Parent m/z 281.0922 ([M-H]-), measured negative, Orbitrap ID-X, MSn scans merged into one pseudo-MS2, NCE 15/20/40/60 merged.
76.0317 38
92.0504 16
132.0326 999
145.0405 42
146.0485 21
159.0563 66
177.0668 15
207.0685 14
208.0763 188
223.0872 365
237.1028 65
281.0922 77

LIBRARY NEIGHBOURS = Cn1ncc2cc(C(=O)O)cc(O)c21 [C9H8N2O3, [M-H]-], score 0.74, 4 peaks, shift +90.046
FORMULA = C16H14N2O3
FRAGMENTS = 223.0872 C14H11N2O-, 208.0763 C14H10NO-, 132.0326 C7H4N2O-
NAME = bendazac
SMILES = n1c(OCC(=O)O)c2ccccc2n1Cc1ccccc1
